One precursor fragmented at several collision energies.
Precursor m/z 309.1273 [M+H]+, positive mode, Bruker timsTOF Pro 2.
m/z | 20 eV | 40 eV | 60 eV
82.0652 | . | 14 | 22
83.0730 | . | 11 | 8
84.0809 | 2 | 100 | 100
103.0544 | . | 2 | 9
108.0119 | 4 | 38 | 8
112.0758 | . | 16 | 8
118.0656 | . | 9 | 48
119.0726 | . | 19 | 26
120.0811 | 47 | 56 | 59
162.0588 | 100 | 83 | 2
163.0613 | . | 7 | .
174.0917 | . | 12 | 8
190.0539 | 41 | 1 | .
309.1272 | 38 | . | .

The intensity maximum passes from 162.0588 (C6H12NO2S+) at low energy to 84.0809 (C5H10N+) at high energy.
1. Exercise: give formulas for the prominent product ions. 190.0539 C7H12NO3S+, 174.0917 C11H12NO+, 162.0588 C6H12NO2S+, 120.0811 C8H10N+, 119.0726 C8H9N+, 118.0656 C8H8N+, 112.0758 C6H10NO+, 108.0119 C2H6NO2S+
2. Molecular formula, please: C15H20N2O3S
3. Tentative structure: CS(=O)(=O)N1CCC(C(=O)N2CCc3ccccc32)CC1
